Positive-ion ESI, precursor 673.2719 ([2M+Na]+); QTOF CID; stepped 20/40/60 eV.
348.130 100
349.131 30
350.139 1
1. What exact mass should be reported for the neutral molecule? 325.1402
2. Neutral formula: C16H18F3N3O
